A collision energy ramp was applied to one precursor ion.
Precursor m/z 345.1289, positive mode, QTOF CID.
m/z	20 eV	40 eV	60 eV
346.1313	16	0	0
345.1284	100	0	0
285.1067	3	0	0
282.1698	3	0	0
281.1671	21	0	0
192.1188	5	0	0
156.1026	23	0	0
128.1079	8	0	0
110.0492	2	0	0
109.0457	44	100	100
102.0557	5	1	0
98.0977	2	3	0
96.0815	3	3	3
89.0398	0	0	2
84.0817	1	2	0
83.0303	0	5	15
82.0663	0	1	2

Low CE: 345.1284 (C15H22FN2O4S+) most intense. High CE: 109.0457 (C7H6F+) most intense.
Adduct: [M+H]+
Fragments: 156.1026 C8H14NO2+; 109.0457 C7H6F+
Formula: C15H21FN2O4S
Smiles: COCC(=O)N1CCC(NS(=O)(=O)Cc2cccc(F)c2)CC1
